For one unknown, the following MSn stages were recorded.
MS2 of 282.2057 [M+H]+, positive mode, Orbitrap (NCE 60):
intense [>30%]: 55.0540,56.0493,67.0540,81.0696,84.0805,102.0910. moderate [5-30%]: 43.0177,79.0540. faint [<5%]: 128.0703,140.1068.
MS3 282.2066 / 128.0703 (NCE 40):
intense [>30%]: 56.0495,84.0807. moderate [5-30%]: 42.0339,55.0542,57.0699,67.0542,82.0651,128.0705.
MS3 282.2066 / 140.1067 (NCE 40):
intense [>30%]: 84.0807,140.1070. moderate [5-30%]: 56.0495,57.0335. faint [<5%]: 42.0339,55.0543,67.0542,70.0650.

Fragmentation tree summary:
C16H28NO3+, minus C10H18O gives C6H10NO2+
C16H28NO3+, minus C8H14O2 gives C8H14NO+
Molecular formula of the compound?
C16H27NO3
Elucidated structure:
CC=CCCCCC(=O)C(C)C(=O)N1CCCC1CO
